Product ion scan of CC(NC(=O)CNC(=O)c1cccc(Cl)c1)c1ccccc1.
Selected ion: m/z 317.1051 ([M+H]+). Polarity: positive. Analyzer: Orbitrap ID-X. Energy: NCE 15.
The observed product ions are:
  105.070(100)
  122.096(7)
  138.995(6)
  168.021(9)
  196.016(86)
  213.043(19)
